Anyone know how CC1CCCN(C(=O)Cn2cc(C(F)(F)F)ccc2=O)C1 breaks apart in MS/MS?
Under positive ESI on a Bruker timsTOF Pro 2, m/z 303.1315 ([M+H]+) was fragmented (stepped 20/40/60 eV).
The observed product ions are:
[204.0280, 635] [C8H5F3NO2+] [176.0328, 456] [C7H5F3NO+] [148.0378, 902] [C6H5F3N+] [146.0218, 207] [C6H3F3N+] [128.0314, 90] [101.0210, 48] [100.1131, 1000] [C6H14N+] [83.0864, 26] [C6H11+]
